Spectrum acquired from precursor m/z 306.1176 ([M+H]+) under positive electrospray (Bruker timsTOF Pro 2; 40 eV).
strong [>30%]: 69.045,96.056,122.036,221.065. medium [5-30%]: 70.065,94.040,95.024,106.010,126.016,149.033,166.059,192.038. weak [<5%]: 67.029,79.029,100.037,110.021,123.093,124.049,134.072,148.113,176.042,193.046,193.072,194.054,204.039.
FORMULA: C11H14F3N5O2
SMILES: O=C(Cn1cc(NC(=O)NCC(F)(F)F)cn1)NC1CC1
